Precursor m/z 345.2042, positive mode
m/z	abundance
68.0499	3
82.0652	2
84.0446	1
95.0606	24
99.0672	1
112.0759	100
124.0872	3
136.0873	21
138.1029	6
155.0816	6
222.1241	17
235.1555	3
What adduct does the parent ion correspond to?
[M+H]+
Uncharged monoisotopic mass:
344.1961
What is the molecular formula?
C17H24N6O2
Top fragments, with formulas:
136.0873 C7H10N3+; 112.0759 C6H10NO+; 95.0606 C5H7N2+
How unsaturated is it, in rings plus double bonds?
9
Connectivity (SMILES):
CC1OCCN(Cc2nnc(C3CC3)n2C)C1c1nc(C2CC2)no1
Instrument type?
Bruker timsTOF Pro 2
Which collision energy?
40 eV
CCS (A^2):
179.1
